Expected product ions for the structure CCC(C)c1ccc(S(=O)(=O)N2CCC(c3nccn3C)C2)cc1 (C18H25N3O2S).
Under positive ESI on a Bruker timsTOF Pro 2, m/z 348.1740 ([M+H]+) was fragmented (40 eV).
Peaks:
[83.061,184] [91.055,42] [96.069,65] [105.070,34] [107.061,176] [108.069,348] [109.077,999] [121.077,34] [122.084,37] [123.085,199] [133.102,94] [135.092,47] [150.103,181] [161.107,48] [214.065,56] [318.128,36] [319.135,48] [348.175,836]
